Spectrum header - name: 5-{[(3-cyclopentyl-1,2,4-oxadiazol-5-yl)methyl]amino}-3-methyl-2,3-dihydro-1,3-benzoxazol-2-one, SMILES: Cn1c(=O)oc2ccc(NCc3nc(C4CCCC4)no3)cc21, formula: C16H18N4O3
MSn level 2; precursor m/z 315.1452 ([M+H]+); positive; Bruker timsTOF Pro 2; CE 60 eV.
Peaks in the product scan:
"77.039","6.8" C6H5+
"80.050","6.1"
"92.050","65.1" C6H6N+
"93.034","5.6"
"94.066","5.4"
"104.050","6.8" C7H6N+
"105.058","10.0" C7H7N+
"106.063","10.8"
"120.045","66.2" C7H6NO+
"133.076","9.7" C8H9N2+
"135.055","5.2" C7H7N2O+
"148.040","18.9" C8H6NO2+
"149.047","100.0"
"162.043","9.0" C8H6N2O2+
"164.058","6.6" C8H8N2O2+
"177.066","45.3" C9H9N2O2+
CCS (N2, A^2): 181.9
